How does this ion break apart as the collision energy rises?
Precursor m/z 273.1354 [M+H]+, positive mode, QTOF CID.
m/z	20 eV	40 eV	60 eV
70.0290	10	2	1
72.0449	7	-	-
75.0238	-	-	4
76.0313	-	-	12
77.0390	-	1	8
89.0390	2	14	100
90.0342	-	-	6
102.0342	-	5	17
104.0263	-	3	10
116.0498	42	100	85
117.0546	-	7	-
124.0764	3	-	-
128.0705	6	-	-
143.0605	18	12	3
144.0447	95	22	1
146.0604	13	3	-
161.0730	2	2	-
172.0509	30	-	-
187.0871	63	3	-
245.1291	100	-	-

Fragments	172.0509 C9H6N3O+, 146.0604 C9H8NO+, 144.0447 C9H6NO+, 116.0498 C8H6N+, 102.0342 C7H4N+, 89.0390 C7H5+, 76.0313 C6H4+, 70.0290 C3H4NO+
Formula	C14H16N4O2
Smiles	CC1COCCN1C(=O)c1ccccc1-n1ccnn1
